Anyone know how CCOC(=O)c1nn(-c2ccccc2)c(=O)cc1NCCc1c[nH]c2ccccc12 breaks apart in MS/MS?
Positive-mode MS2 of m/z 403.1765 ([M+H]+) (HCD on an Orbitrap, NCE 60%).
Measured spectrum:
94.0648 3
95.0488 7
104.0491 12
105.0444 6
117.0696 9
130.0648 11 C9H8N+
143.0727 5 C10H9N+
144.0804 100 C10H10N+
